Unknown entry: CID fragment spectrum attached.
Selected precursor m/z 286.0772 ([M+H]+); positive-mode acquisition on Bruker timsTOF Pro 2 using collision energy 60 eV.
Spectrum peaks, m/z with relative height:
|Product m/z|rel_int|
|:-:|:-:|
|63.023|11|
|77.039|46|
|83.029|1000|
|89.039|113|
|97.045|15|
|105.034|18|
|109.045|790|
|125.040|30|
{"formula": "C10H12FN5O2S", "groups": "sulfonamide, benzene ring, aryl fluoride", "smiles": "Cc1cccc(F)c1S(=O)(=O)NCc1nnn(C)n1"}
